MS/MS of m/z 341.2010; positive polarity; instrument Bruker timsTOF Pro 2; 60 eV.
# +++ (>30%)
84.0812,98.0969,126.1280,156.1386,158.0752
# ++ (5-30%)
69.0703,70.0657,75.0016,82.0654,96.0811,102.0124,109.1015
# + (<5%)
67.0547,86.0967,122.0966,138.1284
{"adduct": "[M+H]+", "formula": "C16H28N4O2S", "fragments": "158.0752 C6H12N3S+, 156.1386 C9H18NO+, 126.1280 C8H16N+, 109.1015 C8H13+, 98.0969 C6H12N+, 84.0812 C5H10N+, 82.0654 C5H8N+, 70.0657 C4H8N+", "smiles": "C(C)(C)(C)c1nnc(NC(=O)CN2CC(C)(C)OC(C)(C)C2)s1", "name": "N-(5-tert-butyl-1,3,4-thiadiazol-2-yl)-2-(2,2,6,6-tetramethylmorpholin-4-yl)acetamide"}
